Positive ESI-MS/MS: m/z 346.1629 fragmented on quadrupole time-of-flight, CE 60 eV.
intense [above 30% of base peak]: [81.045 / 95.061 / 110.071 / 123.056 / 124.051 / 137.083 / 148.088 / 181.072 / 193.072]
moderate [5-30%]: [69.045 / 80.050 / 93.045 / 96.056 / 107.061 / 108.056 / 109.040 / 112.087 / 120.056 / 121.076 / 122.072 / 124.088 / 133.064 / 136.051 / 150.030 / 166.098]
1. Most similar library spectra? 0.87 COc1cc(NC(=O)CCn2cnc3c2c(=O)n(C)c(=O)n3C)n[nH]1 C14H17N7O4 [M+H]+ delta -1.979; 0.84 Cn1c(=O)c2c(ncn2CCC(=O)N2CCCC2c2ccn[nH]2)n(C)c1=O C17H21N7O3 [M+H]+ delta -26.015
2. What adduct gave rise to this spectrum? [M+H]+
3. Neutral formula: C15H19N7O3
4. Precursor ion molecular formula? C15H20N7O3+
5. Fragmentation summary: 181.072 C7H9N4O2+, 124.051 C5H6N3O+, 123.056 C6H7N2O+, 95.061 C5H7N2+, 81.045 C4H5N2+
6. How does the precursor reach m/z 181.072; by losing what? C8H11N3O
7. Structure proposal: Cc1nn(C)cc1NC(=O)CCn1cnc2c1c(=O)n(C)c(=O)n2C
